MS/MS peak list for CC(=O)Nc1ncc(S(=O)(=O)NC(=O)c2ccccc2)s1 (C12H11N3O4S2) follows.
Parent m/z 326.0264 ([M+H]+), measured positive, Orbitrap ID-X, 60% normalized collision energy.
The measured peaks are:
m/z            intensidad (%) asignación
============================================
43.018         3              C2H3O+
53.039         3
55.029         6
59.990         18
71.990         3
77.038         6              C6H5+
79.054         2              C6H7+
95.049         27
99.001         22             C3H3N2S+
100.009        6              C3H4N2S+
101.017        41             C3H5N2S+
105.033        100            C7H5O+
114.996        20
122.060        5              C7H8NO+
162.963        12             C3H3N2O2S2+
180.973        63
